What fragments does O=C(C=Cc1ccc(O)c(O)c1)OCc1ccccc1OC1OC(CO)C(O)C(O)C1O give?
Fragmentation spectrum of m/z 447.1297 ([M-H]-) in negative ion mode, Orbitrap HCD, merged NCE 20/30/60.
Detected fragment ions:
121.0296; 7 / 123.0453; 6 / 133.0297; 11 / 134.0375; 11 / 135.0452; 78 / 161.0245; 17 / 179.0349; 100 / 285.0755; 24 / 323.0754; 2 / 447.1272; 15
